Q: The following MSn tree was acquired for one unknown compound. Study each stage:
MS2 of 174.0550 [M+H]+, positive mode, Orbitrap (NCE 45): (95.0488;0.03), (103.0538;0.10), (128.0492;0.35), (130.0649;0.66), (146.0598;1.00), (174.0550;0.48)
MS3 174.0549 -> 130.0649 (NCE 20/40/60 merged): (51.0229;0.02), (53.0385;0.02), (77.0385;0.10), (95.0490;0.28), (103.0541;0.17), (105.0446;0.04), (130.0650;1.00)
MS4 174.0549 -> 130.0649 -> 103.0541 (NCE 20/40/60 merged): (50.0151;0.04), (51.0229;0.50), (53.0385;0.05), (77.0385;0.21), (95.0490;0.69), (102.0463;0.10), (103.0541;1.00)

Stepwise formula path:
C10H8NO2+ -(CO2)-> C9H8N+ -(CHN)-> C8H7+
Molecular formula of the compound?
C10H7NO2
So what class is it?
Organoheterocyclic compounds > Quinolines and derivatives
SMILES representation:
O=C(O)c1cnc2ccccc2c1
Proposed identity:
Quinoline-3-carboxylic acid
Literature-reported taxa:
Portulaca oleracea
